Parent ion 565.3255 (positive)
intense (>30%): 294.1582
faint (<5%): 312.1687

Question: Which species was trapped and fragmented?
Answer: [2M+Na]+
Question: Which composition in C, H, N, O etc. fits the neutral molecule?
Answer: C16H21N3O
Question: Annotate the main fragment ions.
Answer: 294.1582 C16H21N3NaO+
Question: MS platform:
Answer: Bruker timsTOF Pro 2
Question: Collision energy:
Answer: 20 eV
Question: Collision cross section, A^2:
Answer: 263.0
